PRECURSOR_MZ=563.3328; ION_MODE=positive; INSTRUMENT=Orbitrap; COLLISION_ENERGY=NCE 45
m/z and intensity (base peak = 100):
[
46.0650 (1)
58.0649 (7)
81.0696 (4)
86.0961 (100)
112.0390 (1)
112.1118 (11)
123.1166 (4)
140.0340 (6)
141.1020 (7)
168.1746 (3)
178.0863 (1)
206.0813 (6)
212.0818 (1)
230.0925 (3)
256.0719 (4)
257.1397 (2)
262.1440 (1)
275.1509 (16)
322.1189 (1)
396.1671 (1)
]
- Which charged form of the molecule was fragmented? [M+H]+
- Determine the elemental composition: C31H42N6O4
- Report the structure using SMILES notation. CCN1C(C)(C)CC(Oc2ccc(C(=O)Nc3ccc(NC(=O)Nc4cc(C(C)(C)C)on4)cc3)nc2)CC1(C)C
